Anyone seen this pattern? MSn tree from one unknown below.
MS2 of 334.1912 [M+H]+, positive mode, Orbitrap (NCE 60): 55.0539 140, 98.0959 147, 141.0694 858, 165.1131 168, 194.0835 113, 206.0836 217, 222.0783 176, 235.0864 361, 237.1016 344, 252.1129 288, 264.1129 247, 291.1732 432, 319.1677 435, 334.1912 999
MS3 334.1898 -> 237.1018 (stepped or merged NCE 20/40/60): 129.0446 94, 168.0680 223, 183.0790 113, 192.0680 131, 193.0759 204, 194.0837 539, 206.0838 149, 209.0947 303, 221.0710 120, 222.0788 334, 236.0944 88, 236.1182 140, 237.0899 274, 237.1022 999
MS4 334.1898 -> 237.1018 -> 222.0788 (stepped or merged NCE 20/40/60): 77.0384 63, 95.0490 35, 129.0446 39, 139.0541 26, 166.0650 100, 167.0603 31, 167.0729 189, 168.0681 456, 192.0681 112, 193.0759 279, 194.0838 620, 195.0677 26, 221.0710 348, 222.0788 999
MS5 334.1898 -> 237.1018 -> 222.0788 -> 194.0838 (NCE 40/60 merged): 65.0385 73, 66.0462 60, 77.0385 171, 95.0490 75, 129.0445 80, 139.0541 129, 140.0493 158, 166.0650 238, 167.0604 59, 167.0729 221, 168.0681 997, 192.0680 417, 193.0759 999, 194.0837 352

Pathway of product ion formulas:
C21H24N3O+ -(C6H11N)-> C15H13N2O+ -(CH3)-> C14H10N2O+ -(CO)-> C13H10N2+
1. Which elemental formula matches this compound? C21H23N3O
2. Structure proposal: COc1ccc(-c2nc(N3CCCC(C)C3)c3ccccc3n2)cc1
3. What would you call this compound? 2-(4-methoxyphenyl)-4-(3-methylpiperidin-1-yl)quinazoline
